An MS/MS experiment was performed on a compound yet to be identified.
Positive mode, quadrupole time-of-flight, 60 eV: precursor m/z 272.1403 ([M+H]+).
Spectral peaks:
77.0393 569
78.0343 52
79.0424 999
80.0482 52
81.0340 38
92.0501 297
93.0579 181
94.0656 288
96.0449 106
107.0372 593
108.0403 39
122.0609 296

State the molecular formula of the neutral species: C15H17N3O2
Structural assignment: COc1cccc(Cn2cnc(C3CCC3)cc2=O)n1
Annotated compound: 6-cyclobutyl-3-[(6-methoxypyridin-2-yl)methyl]-3,4-dihydropyrimidin-4-one
